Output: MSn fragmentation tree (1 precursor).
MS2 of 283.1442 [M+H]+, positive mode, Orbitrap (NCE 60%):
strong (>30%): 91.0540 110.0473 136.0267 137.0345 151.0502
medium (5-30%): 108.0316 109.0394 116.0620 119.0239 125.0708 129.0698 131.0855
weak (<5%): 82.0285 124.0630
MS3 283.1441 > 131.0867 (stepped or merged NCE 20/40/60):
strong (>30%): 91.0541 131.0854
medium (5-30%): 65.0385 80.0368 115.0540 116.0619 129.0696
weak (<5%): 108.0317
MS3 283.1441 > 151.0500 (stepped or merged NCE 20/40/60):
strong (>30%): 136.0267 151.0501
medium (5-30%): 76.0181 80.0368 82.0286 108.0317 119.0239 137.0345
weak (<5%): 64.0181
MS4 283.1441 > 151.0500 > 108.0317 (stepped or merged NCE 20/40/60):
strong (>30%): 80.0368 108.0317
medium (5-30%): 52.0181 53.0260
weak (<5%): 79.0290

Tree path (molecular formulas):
C17H19N2O2+ -(C10H12)-> C7H7N2O2+ -(C2H3O)-> C5H4N2O+
Molecular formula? C17H18N2O2
Compound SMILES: c1ccccc1C(C(=O)Nc1ccc(OC)nc1)C1CC1
